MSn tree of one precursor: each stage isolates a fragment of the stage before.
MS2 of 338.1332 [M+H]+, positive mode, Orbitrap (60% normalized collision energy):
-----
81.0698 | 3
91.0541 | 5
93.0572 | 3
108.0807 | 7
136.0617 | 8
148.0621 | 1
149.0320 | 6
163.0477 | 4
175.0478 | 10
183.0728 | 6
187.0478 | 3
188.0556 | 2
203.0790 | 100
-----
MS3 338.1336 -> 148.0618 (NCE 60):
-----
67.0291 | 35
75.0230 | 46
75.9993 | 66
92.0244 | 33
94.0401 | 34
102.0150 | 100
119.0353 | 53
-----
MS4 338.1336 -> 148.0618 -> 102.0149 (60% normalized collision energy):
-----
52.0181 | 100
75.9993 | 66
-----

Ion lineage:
C14H15F3N7+ -(C8H9F3N2)-> C6H6N5+
{"formula": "C14H14F3N7", "smiles": "FC(F)(F)c1nc(CNc2ncnc3nc[nH]c23)c2n1CCCC2", "name": "N-{[3-(trifluoromethyl)-5H,6H,7H,8H-imidazo[1,5-a]pyridin-1-yl]methyl}-7H-purin-6-amine"}
